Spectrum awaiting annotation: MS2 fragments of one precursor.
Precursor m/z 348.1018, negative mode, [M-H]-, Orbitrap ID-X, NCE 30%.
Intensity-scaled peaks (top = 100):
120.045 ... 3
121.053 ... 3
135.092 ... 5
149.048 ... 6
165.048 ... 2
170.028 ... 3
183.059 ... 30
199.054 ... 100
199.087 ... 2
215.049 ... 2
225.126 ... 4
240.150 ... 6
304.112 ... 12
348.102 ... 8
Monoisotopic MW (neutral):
349.1096
Which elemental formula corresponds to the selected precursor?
C16H18N3O4S-
Note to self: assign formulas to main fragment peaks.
304.112 C15H18N3O2S-; 199.054 C8H11N2O2S-; 183.059 C8H11N2OS-; 149.048 C8H7NO2-; 135.092 C8H11N2-
Q: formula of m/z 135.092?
C8H11N2-
Mass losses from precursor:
CO2 (carbon dioxide) to 304.112
What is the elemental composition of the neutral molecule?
C16H19N3O4S
Q: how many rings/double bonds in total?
9
Present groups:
carboxylic acid; aniline nitrogen; sulfonamide; benzene ring; pyrazole
2D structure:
CN(c1ccc(C(=O)O)cc1)S(=O)(=O)c1c2c(nn1C)CCCC2
